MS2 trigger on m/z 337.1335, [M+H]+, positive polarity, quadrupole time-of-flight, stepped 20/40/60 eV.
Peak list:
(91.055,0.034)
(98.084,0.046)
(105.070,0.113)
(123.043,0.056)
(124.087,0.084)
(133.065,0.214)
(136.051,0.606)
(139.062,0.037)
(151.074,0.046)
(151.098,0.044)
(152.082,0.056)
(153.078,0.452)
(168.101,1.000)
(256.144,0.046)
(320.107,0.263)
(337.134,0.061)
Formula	C15H20N4O3S
Smiles	Cc1ccc(C)c(S(=O)(=O)Nc2c(C(C)C)n[nH]c2C(N)=O)c1
